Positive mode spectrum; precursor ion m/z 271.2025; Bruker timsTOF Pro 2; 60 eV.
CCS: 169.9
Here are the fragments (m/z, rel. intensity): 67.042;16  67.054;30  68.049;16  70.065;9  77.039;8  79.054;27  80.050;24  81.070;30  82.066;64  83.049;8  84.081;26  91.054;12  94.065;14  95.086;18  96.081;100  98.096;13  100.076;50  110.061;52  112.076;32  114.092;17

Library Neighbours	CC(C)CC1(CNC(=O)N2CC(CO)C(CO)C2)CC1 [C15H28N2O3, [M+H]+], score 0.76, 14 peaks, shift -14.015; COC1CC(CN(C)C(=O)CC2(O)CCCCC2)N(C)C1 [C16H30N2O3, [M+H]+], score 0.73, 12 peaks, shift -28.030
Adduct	[M+H]+
Formula	C14H26N2O3
Smiles	C1(O)(C(N)=O)CCCN(CCCC2CCOCC2)C1
Name	3-hydroxy-1-[3-(oxan-4-yl)propyl]piperidine-3-carboxamide
